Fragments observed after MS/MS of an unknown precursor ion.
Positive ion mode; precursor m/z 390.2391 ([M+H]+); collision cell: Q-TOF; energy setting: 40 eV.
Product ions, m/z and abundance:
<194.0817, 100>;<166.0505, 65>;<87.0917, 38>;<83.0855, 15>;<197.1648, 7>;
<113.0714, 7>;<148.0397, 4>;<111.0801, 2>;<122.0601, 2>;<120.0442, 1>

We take [M+H]+, so the intact neutral weighs 390.2391 - 1.0073 = 389.2318 Da.
Taking C21H31N3O4 from the 41 candidates at 10 ppm (+0.9 ppm error, RDBE 8).
Interpretation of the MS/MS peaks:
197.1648 C11H21N2O+, loss of C10H11NO3
194.0817 C10H12NO3+, loss of C11H20N2O
166.0505 C8H8NO3+, loss of C13H24N2O
148.0397 C8H6NO2+, loss of C13H26N2O2
113.0714 C5H9N2O+, loss of C16H23NO3
87.0917 C4H11N2+, loss of C17H21NO4
83.0855 C6H11+, loss of C15H21N3O4
Substructure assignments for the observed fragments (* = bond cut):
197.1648 *N1CCN(C(=O)CC2CCCC2)CC1
194.0817 *C(=O)c1[nH]c(C)c(C(=O)OCC)c1C
166.0505 *OC(=O)c1c(C)[nH]c(C(*)=O)c1C
148.0397 *C(=O)c1[nH]c(C)c(C(*)=O)c1C
Confirmed: CCOC(=O)c1c(C)[nH]c(C(=O)N2CCN(C(=O)CC3CCCC3)CC2)c1C (C21H31N3O4).
